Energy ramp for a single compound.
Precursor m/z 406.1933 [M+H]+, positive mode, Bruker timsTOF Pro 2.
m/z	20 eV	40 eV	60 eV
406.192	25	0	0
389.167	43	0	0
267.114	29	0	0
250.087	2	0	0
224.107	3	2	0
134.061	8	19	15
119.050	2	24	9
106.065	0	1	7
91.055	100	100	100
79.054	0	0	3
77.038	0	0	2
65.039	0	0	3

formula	C24H24FN3O2
smiles	NC(=O)c1cccc(CN(Cc2ccccc2)C(=O)NCCc2ccc(F)cc2)c1
